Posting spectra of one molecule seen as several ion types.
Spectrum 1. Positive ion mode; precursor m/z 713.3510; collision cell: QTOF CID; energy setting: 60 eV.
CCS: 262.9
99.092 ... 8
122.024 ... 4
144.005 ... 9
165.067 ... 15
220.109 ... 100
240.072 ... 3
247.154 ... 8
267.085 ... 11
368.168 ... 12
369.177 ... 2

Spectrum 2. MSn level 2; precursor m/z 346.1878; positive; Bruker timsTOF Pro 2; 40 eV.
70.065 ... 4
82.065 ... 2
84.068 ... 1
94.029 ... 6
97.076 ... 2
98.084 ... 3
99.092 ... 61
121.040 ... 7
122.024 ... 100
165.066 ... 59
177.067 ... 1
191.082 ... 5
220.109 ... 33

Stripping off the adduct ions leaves 345.1809 from 713.3510 as [2M+Na]+, 345.1805 from 346.1878 as [M+H]+.
1. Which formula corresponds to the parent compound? C17H23N5O3
2. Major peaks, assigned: from the [2M+Na]+ precursor, 220.109 C11H14N3O2+, 144.005 C6H3NNaO2+, 122.024 C6H4NO2+, 99.092 C5H11N2+
3. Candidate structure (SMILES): CC(C)(C)c1nc(CN2CCN(C(=O)c3cccnc3O)CC2)no1
